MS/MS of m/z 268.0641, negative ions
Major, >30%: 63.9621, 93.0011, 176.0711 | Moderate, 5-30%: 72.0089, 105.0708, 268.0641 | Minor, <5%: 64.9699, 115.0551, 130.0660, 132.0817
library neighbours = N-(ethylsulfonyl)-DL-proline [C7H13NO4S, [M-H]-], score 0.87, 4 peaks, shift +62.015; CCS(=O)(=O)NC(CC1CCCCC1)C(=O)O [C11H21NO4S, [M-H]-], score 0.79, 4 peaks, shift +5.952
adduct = [M-H]-
formula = C12H15NO4S
precursor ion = C12H14NO4S-
fragments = 176.0711 C10H10NO2-, 93.0011 C2H5O2S-, 63.9621 O2S-
groups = carboxylic acid; sulfonamide; benzene ring
smiles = CCS(=O)(=O)N1Cc2ccccc2CC1C(=O)O
instrument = Orbitrap ID-X, MSn scans merged into one pseudo-MS2
collision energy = NCE 20/30/40/60 merged
